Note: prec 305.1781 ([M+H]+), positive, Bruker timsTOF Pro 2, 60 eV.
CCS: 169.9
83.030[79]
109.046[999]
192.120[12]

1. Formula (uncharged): C16H21FN4O
2. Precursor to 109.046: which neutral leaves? C9H16N4O
3. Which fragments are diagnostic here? 109.046 = fluorobenzyl
4. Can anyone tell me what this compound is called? 1-[(2-fluorophenyl)methyl]-2-[3-(methoxymethyl)-1H-1,2,4-triazol-5-yl]piperidine
5. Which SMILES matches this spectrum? COCc1n[nH]c(C2CCCCN2Cc2ccccc2F)n1
